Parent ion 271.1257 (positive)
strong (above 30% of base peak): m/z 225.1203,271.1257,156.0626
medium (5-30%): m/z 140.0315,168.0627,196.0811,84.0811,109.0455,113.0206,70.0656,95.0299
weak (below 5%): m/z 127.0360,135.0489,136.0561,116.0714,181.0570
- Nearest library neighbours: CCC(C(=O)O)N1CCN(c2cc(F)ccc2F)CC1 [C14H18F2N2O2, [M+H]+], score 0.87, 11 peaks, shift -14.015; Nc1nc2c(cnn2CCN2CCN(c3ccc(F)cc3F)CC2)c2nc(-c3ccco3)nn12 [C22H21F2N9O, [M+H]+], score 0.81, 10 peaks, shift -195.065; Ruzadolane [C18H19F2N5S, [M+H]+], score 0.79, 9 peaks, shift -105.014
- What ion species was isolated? [M+H]+
- So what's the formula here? C13H16F2N2O2
- Note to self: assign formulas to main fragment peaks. 225.1203 C12H15F2N2+, 196.0811 C10H10F2N2+, 168.0627 C9H8F2N+, 156.0626 C8H8F2N+, 140.0315 C7H4F2N+, 113.0206 C6H3F2+, 84.0811 C5H10N+, 70.0656 C4H8N+
- So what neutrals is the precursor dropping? CH2O2 (formic acid (or H2O + CO)) to 225.1203
- Structure, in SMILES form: CC(C(=O)O)N1CCN(c2cc(F)ccc2F)CC1
- Title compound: 2-[4-(2,5-difluorophenyl)piperazin-1-yl]propanoic acid
- Instrument: Bruker timsTOF Pro 2
- Which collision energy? stepped 20/40/60 eV
- CCS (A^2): 160.1
